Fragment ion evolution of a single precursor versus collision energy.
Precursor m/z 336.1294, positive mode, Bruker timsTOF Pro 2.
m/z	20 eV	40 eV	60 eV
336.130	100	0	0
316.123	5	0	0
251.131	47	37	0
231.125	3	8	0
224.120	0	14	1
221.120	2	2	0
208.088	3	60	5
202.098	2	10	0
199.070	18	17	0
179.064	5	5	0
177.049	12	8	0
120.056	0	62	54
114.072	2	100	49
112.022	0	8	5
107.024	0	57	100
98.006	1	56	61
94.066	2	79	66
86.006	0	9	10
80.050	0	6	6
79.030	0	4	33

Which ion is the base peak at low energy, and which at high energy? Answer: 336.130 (C15H19FN5OS+) and 107.024 (C5H3N2O+), respectively.
Adduct	[M+H]+
Formula	C15H18FN5OS
Smiles	CN(CC1CC(F)CN1Cc1nccs1)C(=O)c1cncnc1
